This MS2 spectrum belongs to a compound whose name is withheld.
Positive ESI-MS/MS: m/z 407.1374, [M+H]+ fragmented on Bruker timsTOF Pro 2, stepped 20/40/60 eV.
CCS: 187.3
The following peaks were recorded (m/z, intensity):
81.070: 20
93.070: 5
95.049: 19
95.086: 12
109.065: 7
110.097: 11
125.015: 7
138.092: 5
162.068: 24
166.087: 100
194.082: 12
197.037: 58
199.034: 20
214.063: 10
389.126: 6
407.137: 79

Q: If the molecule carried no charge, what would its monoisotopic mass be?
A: 406.1295
Q: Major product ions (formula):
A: 197.037 C10H10ClO2+, 166.087 C9H12NO2+, 95.086 C7H11+, 95.049 C6H7O+, 81.070 C6H9+
Q: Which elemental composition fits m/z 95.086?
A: C7H11+
Q: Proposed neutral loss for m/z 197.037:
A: C10H14N2O3
Q: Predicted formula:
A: C20H23ClN2O5
Q: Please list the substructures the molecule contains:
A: amide, imide, benzene ring, aryl chloride
Q: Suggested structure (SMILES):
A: O=C(CN1C(=O)C2CCCCC2C1=O)NCCc1cc(Cl)c2c(c1)OCCO2
Q: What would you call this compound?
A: N-[2-(8-chloro-2,3-dihydro-1,4-benzodioxin-6-yl)ethyl]-2-(1,3-dioxo-octahydro-1H-isoindol-2-yl)acetamide
